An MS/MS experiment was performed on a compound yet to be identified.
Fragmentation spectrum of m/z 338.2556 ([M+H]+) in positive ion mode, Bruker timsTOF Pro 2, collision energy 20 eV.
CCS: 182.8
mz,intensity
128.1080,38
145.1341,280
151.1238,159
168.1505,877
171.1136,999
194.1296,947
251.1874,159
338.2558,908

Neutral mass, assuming [M+H]+: 338.2556 - 1.0073 = 337.2483 Da.
Against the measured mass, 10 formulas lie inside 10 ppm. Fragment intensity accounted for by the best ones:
C17H31N5O2 +1.6 ppm, 100%
C14H32FN5O3 -1.8 ppm, 46%
C15H30F3N5 +8.9 ppm, 65%
No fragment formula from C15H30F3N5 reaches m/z 171.1136, yet C17H31N5O2 explains it as C8H15N2O2+.
C17H31N5O2 is favoured by the fragmentation data (+1.6 ppm; RDBE 5).
Identify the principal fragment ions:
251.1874 C13H23N4O+, loss of morpholine (C4H9NO)
194.1296 C10H16N3O+, loss of C7H16N2O
171.1136 C8H15N2O2+, loss of C9H17N3
168.1505 C9H18N3+, loss of C8H14N2O2
151.1238 C9H15N2+, loss of C8H17N3O2
145.1341 C7H17N2O+, loss of C10H15N3O
128.1080 C7H14NO+, loss of C10H18N4O
Structure: Cc1cc(C)n(CC(C)CNC(=O)NCC(C)N2CCOCC2)n1 (C17H31N5O2).
